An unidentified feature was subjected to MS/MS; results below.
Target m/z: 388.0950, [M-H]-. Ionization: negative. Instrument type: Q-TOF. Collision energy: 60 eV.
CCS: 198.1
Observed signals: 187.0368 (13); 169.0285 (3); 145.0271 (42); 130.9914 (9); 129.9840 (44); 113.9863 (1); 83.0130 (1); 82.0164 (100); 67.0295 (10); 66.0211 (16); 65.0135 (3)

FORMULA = C16H18F3N3O3S
SMILES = c1c(C2CN(S(=O)(=O)c3c[nH]cn3)CC(C)(C)O2)cccc1C(F)(F)F
